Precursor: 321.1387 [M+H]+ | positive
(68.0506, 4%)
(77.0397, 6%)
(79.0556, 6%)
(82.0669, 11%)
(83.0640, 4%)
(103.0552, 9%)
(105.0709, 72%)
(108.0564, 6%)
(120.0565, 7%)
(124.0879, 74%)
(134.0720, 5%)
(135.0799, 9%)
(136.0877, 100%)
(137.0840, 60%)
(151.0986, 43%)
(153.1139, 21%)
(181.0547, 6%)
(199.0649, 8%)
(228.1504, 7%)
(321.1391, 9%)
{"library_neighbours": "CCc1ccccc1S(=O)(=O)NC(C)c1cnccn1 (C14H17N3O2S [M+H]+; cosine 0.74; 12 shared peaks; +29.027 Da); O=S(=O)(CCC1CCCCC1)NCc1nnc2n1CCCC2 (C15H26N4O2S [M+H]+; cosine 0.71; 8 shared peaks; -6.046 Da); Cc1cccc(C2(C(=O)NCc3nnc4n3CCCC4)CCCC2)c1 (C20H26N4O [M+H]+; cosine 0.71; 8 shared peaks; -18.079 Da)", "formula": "C15H20N4O2S", "fragments": "136.0877 C7H10N3+; 124.0879 C6H10N3+; 105.0709 C8H9+", "diagnostic_ions": "77.0397 = phenyl", "smiles": "Cn1c(CNS(=O)(=O)CCc2ccccc2)nnc1C1CC1", "instrument": "Bruker timsTOF Pro 2", "collision_energy": "40 eV", "ccs": "174.3"}
